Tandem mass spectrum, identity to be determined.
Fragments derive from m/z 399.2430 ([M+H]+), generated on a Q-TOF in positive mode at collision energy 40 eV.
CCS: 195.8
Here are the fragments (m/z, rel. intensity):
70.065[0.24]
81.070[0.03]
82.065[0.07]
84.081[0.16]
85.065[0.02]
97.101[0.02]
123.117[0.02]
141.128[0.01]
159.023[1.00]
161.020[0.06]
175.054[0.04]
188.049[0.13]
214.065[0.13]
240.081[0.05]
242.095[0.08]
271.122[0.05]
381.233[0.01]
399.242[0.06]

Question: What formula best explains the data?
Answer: C19H34N4O3S
Question: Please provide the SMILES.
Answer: Cc1n[nH]c(C)c1S(=O)(=O)N1CCC(NCC2CCOC2C(C)(C)C)CC1
